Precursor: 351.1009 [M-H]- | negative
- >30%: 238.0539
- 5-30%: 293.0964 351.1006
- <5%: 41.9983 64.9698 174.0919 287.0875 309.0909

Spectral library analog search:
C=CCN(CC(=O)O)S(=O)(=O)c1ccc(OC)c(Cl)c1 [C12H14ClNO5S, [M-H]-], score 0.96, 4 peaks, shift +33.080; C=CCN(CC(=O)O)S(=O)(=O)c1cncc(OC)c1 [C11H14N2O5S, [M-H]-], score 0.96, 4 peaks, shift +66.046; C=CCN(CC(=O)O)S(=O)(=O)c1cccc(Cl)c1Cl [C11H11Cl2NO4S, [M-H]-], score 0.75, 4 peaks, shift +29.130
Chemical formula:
C16H20N2O5S
Which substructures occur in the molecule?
carboxylic acid, amide, sulfonamide, benzene ring
Structure, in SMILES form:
C=CCN(CC(=O)O)S(=O)(=O)c1ccc2c(c1)CCCN2C(C)=O
Which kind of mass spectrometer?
Orbitrap ID-X
CE:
NCE 20%
